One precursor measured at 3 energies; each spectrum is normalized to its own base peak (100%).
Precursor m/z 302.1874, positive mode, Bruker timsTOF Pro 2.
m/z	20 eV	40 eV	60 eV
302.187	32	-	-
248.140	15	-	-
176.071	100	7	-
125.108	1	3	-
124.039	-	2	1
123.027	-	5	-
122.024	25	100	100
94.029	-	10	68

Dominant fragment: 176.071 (C10H10NO2+) at low energy, 122.024 (C6H4NO2+) at high energy.
Q: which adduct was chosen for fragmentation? [M+H]+. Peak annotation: 248.140 C13H18N3O2+, 176.071 C10H10NO2+, 122.024 C6H4NO2+, 94.029 C5H4NO+. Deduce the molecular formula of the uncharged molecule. C17H23N3O2. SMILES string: O=C(c1ccc(OCC2CC2)nc1)N1CCN(C2CC2)CC1. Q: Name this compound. 1-cyclopropyl-4-[6-(cyclopropylmethoxy)pyridine-3-carbonyl]piperazine.
